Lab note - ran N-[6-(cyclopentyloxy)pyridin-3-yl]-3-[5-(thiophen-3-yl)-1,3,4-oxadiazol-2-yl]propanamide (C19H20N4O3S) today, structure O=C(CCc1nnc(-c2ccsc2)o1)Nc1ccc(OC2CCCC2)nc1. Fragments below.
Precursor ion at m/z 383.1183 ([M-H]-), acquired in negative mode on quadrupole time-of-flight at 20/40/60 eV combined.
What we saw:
strong (>30%): 383.1177 [C19H19N4O3S-]
medium (5-30%): 135.0194 [C6H3N2O2-] 186.0306 270.0345 314.0484 [C14H10N4O3S-]
weak (<5%): 107.0242 [C5H3N2O-] 124.0763 188.0452 315.0441
CCS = 212.3
